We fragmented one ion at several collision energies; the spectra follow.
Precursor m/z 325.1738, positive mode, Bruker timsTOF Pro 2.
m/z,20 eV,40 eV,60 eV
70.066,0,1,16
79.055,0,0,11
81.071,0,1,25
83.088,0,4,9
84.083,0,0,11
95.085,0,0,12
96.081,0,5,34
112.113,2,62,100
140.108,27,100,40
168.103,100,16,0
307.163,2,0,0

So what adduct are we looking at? [M+H]+
Top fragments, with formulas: 140.108 C8H14NO+, 112.113 C7H14N+, 96.081 C6H10N+, 95.085 C7H11+, 84.083 C5H10N+, 81.071 C6H9+, 79.055 C6H7+, 70.066 C4H8N+
Elemental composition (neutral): C14H23F3N2O3
Identify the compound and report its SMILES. CCC(NC(=O)CN1CCCCCCC1=O)C(O)C(F)(F)F
